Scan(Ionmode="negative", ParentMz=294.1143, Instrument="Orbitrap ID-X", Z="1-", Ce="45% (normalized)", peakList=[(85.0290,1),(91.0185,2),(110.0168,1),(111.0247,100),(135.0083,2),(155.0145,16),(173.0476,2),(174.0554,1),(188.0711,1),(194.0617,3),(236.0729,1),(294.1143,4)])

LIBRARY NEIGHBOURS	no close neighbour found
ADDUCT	[M-H]-
NEUTRAL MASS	295.1220
FORMULA	C15H18FNO4
FRAGMENTS	111.0247 C6H4FO-
SMILES	CC1CN(C(=O)c2c(O)cccc2F)CC2(CCOC2)O1
